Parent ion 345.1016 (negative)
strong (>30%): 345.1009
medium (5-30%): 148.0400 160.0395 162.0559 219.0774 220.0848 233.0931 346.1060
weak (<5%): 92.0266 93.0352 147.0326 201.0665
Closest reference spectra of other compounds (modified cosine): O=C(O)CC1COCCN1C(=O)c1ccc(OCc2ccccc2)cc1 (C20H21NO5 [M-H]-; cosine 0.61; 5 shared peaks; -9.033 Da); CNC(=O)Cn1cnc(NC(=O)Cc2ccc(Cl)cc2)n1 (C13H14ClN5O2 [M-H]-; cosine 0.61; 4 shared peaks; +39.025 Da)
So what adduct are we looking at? [M-H]-
Mass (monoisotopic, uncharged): 346.1084
Formula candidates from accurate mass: C18H19ClN2O3 (+1.3 ppm), C12H21ClF2N2O5 (-5.3 ppm), C10H20ClFN4O6 (+9.6 ppm); 89 CHNOPSFCl formulas within 10 ppm
Write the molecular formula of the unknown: C18H19ClN2O3
Structure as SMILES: O=C(NC1CNCC1O)c1cccc(OCc2cccc(Cl)c2)c1
Instrument: Bruker timsTOF Pro 2
Energy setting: 20/40/60 eV combined
Collision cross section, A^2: 191.8
